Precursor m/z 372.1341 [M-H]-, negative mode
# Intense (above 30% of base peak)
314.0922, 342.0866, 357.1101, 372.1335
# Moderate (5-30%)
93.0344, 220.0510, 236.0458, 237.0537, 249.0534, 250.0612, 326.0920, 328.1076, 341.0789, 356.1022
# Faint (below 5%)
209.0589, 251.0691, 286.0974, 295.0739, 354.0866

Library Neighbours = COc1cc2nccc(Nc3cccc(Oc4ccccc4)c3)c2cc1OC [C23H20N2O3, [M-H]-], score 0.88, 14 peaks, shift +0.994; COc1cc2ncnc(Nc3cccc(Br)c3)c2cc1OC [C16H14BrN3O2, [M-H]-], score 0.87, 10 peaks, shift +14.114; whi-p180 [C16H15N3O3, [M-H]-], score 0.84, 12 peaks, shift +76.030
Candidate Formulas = C16H20N7O2P (-0.6 ppm), C20H21F2N3S (-2.8 ppm), C22H19N3O3 (-3.4 ppm), C13H21FN7O3P (-3.7 ppm); 46 CHNOPSFCl formulas within 5 ppm
Formula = C22H19N3O3
Fragments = 357.1101 C21H15N3O3-; 356.1022 C21H14N3O3-; 342.0866 C20H12N3O3-; 328.1076 C20H14N3O2-; 326.0920 C20H12N3O2-; 314.0922 C19H12N3O2-; 250.0612 C14H8N3O2-; 93.0344 C6H5O-
Class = Benzene and substituted derivatives / Diphenylethers
Smiles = COc1cc2ncnc(Nc3ccc(Oc4ccccc4)cc3)c2cc1OC
Instrument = Orbitrap ID-X, MSn scans merged into one pseudo-MS2
Collision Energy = stepped or merged NCE 20/30/40/60
